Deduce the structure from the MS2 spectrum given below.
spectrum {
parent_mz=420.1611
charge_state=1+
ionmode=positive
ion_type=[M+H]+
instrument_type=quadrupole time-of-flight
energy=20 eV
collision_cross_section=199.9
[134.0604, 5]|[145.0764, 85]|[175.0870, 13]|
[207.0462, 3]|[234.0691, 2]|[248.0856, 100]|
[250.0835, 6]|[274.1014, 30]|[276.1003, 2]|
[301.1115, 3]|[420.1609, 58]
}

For [M+H]+ the neutral molecule weighs 420.1611 - 1.0073 = 419.1538.
Taking C21H21N7OS from the 145 candidates at 10 ppm (+2.4 ppm error, RDBE 15).
The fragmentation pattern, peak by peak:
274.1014 C14H16N3OS+, loss of C7H6N4
248.0856 C12H14N3OS+, loss of C9H8N4
Parts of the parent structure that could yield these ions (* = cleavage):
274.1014 *C(C)Sc1nnc(-c2ccc(OC)cc2)n1CC=C
248.0856 *Sc1nnc(-c2ccc(OC)cc2)n1CC=C
Candidate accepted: C=CCn1c(SC(C)c2nnnn2-c2ccccc2)nnc1-c1ccc(OC)cc1, C21H21N7OS.
